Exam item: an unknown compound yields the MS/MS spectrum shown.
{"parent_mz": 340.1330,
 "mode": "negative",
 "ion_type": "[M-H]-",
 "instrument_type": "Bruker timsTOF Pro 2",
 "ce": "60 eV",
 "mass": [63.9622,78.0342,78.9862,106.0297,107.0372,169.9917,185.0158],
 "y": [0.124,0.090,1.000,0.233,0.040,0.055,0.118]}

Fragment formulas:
169.9917 C6H4NO3S-, 106.0297 C6H4NO-, 78.9862 CH3O2S-, 78.0342 C5H4N-, 63.9622 O2S-
Note: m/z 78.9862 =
CH3O2S-
State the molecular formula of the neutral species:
C15H23N3O4S
Substructures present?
aniline nitrogen, sulfonamide, urea, benzene ring
Identify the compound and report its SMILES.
CS(=O)(=O)Nc1ccc(OCCNC(=O)NC2CCCC2)cc1
